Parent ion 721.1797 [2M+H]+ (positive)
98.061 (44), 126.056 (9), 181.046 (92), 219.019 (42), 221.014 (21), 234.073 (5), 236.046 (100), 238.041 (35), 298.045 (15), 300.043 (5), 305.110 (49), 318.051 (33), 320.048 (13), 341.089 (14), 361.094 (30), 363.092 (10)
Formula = C16H16ClF3N2O2
Smiles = CN1CC(C(=O)NC2(c3cc(C(F)(F)F)ccc3Cl)CC2)CC1=O
Instrument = Bruker timsTOF Pro 2
Collision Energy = 60 eV
Ccs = 246.1
